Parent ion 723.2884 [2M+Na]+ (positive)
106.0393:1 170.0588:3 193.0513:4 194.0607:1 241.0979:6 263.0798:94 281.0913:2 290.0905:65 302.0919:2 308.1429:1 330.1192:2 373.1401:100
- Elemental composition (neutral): C18H18N6O2
- Which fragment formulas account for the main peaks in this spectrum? 263.0798 C14H12N2NaO2+; 241.0979 C14H13N2O2+
- Which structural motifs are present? amide, benzene ring, pyridine
- Candidate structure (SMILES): CC(NC(=O)c1cc(Oc2ccccc2)ccn1)c1nnnn1C1CC1
- Instrument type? Bruker timsTOF Pro 2
- Which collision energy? 60 eV
- Collision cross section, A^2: 266.3
